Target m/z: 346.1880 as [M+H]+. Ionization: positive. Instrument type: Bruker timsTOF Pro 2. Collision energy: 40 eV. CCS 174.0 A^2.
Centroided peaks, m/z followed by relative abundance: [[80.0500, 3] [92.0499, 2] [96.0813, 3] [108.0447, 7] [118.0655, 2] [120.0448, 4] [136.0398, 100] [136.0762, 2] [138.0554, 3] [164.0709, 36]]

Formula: C17H23N5O3
Smiles: CCOc1nc(C)ccc1C(=O)N1CCCC(O)(Cn2ccnn2)C1
